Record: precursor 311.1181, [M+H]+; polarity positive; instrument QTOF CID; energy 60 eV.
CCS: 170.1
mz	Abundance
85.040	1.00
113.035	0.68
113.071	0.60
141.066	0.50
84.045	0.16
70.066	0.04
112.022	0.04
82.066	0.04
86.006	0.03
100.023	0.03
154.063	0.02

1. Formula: C13H18N4O3S
2. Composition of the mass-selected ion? C13H19N4O3S+
3. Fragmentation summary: 141.066 C6H9N2O2+, 113.071 C5H9N2O+, 113.035 C4H5N2O2+, 85.040 C3H5N2O+, 84.045 C4H6NO+
4. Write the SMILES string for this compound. N1(CCCN2CCOC(c3nccs3)C2)C(=O)CNC1=O
